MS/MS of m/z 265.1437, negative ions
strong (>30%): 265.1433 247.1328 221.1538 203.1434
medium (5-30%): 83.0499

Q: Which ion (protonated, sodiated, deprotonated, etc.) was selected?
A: [M-H]-
Q: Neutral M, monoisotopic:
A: 266.1518
Q: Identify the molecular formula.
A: C15H22O4
Q: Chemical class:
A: Lipids and lipid-like molecules > Prenol lipids > Terpene lactones
Q: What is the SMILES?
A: O1C(=O)C(C)=C2CC3(C)C(C)CCCC3C(O)C12O
Q: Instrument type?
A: Orbitrap ID-X
Q: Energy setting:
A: 20% (normalized)
